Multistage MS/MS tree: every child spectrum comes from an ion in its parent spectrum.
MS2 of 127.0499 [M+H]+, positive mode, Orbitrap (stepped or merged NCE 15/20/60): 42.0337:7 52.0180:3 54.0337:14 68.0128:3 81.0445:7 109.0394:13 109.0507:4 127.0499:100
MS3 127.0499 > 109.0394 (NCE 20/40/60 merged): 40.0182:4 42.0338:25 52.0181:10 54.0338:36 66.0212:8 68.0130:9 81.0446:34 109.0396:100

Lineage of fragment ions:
C5H7N2O2+ -(H2O)-> C5H5N2O+
1. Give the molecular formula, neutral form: C5H6N2O2
2. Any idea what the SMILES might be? Cn1cnc(C(=O)O)c1
